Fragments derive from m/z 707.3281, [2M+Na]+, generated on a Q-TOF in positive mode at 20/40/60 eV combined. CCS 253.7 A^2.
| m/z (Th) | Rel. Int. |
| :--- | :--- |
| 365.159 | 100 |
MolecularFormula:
C18H22N4O3
